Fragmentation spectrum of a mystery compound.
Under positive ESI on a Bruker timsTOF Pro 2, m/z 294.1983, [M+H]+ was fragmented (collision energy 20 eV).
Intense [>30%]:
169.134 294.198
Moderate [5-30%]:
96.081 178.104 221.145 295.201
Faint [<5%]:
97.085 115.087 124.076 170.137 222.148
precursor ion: C16H25FN3O+
formula: C16H24FN3O
name: 2-(4-{[(2-fluorophenyl)methyl]amino}piperidin-1-yl)-N,N-dimethylacetamide
smiles: CN(C)C(=O)CN1CCC(NCc2ccccc2F)CC1
